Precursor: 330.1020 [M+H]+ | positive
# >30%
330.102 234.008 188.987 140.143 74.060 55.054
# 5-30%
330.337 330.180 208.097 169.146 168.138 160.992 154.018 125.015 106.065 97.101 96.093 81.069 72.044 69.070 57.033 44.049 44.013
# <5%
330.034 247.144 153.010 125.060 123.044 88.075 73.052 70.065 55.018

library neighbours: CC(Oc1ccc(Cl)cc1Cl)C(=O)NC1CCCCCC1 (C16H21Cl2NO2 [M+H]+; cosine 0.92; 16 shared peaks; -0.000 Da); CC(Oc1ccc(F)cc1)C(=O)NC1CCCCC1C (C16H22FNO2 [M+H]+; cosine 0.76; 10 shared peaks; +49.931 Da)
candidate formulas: C16H21Cl2NO2 (-0.6 ppm), C13H20N3O3PS (-4.8 ppm), C12H21F2NO3S2 (+5.0 ppm); 31 CHNOPSFCl formulas within 5 ppm
formula: C16H21Cl2NO2
fragments: 234.008 C9H10Cl2NO2+, 188.987 C8H7Cl2O+, 55.054 C4H7+
diagnostic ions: 125.015 = chlorobenzyl
smiles: CC(Oc1ccc(Cl)cc1Cl)C(=O)NC1CCCCC1C
instrument: Orbitrap ID-X
collision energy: stepped or merged NCE 20/30/60
